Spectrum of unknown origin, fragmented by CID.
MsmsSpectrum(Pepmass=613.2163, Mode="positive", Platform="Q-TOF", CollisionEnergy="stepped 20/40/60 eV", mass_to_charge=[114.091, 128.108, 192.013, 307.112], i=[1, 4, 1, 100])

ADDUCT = [2M+H]+
NEUTRAL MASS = 306.1038
PRECURSOR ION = C30H37N4O6S2+
FORMULA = C15H18N2O3S
NAME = 4-[2-(2,6-dimethylmorpholin-4-yl)-2-oxoethyl]-4H,7H-thieno[3,2-b]pyridin-7-one
SMILES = s1ccc2c1c(=O)ccn2CC(=O)N1CC(C)OC(C)C1
